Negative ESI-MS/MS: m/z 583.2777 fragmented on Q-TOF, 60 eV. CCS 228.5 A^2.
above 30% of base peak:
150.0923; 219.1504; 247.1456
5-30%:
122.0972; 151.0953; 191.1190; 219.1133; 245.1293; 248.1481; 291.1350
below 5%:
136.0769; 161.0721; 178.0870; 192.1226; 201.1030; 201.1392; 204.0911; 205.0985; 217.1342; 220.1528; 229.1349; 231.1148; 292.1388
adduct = [2M-H]-
neutral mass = 292.1423
formula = C15H20N2O4
name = (2S)-1-[2-hydroxy-6-(2-methylpropyl)pyridine-4-carbonyl]pyrrolidine-2-carboxylic acid
smiles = CC(C)Cc1cc(C(=O)N2CCCC2C(=O)O)cc(O)n1
